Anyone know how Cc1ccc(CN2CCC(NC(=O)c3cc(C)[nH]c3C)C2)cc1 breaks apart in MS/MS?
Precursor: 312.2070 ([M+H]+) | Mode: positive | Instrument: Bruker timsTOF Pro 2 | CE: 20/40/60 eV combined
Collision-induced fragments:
strong (>30%): 122.061 [C7H8NO+] 312.208 [C19H26N3O+]
medium (5-30%): 105.071 [C8H9+] 191.155 [C12H19N2+]
weak (<5%): 67.055 [C5H7+] 77.039 [C6H5+] 79.055 [C6H7+] 94.066 [C6H8N+] 103.055 [C8H7+]
Collision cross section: 180.2
